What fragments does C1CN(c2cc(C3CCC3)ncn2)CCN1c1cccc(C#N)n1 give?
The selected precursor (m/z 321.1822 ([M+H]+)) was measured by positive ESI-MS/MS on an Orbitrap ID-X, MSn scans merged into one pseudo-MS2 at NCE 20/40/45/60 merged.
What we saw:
321.1821 999 C18H21N6+
293.1509 955 C16H17N6+
172.0868 867 C10H10N3+
157.0633 47 C9H7N3+
156.0554 31 C9H6N3+
148.0867 198 C8H10N3+
148.0503 30
146.0711 85 C8H8N3+
144.0554 25 C8H6N3+
130.0399 24 C7H4N3+
121.0759 114 C7H9N2+
121.0395 374
104.0493 39 C7H6N+
103.0289 207 C6H3N2+
94.0650 46
78.0337 67 C5H4N+
76.0180 77 C5H2N+
